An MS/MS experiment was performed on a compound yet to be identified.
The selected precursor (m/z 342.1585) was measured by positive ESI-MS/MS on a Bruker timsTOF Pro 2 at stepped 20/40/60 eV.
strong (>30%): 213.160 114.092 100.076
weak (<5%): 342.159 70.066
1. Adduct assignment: [M+H]+
2. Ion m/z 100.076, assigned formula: C5H10NO+
3. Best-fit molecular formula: C16H24ClN3O3
4. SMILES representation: CCC(C)(COc1ncccc1Cl)NC(=O)C1COCCN1C
